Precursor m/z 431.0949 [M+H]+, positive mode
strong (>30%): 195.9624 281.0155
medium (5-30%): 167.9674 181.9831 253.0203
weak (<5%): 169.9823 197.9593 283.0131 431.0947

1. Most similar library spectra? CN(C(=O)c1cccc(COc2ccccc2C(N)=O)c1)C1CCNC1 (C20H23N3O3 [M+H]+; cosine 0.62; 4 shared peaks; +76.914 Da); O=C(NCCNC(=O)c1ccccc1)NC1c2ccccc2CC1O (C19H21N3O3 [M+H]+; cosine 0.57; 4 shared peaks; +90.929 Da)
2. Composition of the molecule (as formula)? C20H19ClN4O3S
3. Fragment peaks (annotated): 253.0203 C11H10ClN2OS+, 195.9624 C8H3ClNOS+, 167.9674 C7H3ClNS+
4. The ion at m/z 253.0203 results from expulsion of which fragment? C9H10N2O2
5. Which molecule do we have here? 2-(1-{4-chlorothieno[2,3-c]pyridin-2-yl}-N-ethylformamido)-N-(4-acetamidophenyl)acetamide
6. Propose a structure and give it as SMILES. C(C(=O)Nc1ccc(NC(C)=O)cc1)N(CC)C(=O)c1cc2c(Cl)cncc2s1
7. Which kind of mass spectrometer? Bruker timsTOF Pro 2
8. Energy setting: 20/40/60 eV combined
9. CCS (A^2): 188.5
